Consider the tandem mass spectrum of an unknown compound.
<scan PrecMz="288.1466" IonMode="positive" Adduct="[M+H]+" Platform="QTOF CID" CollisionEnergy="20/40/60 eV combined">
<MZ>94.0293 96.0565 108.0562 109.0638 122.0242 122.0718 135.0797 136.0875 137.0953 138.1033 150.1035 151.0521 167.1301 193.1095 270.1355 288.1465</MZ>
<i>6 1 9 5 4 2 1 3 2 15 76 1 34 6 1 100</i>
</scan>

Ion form [M+H]+; neutral M computed as 288.1466 - 1.0073 = 287.1393.
Mass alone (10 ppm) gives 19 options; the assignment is C14H17N5O2, error +3.8 ppm, RDBE 9.
Working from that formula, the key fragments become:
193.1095 C9H13N4O+, loss of C5H5NO
167.1301 C8H15N4+, loss of C6H3NO2
150.1035 C8H12N3+, loss of C6H6N2O2
138.1033 C7H12N3+, loss of C7H6N2O2
108.0562 C5H6N3+, loss of C9H12N2O2
Substructures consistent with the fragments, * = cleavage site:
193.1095 *C(=O)NCCc1nnc2n1CCCC2
167.1301 *NCCc1nnc2n1CCCC2
150.1035 *CCc1nnc2n1CCCC2
138.1033 *Cc1nnc2n1CCCC2
Identified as C1CCCn2c1nnc2CCNC(=O)c1ncccc1O (molecular formula C14H17N5O2).
